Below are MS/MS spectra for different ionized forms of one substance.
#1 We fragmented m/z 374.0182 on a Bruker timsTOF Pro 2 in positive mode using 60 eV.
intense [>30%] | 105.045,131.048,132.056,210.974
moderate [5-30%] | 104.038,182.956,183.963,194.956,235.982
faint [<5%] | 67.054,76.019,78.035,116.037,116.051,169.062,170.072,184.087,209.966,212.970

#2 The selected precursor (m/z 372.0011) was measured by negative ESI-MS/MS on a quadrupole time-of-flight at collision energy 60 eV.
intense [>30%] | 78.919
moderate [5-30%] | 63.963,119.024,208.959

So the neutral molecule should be 373.0109 from 374.0182 as [M+H]+, 373.0084 from 372.0011 as [M-H]-.
{"formula": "C13H16BrN3O3S", "fragments": "from the [M+H]+ precursor, 194.956 C7H4BrN2+, 132.056 C7H6N3+", "smiles": "COC(CS(=O)(=O)Nc1ncc2[nH]ccc2c1Br)C1CC1"}
